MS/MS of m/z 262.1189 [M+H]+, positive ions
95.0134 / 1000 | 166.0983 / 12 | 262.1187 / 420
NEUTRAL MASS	261.1113
FORMULA	C13H15N3O3
FRAGMENTS	95.0134 C5H3O2+
SMILES	Cc1noc(C2CCN(C(=O)c3ccoc3)CC2)n1
INSTRUMENT	Bruker timsTOF Pro 2
COLLISION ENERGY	20 eV
CCS	159.7
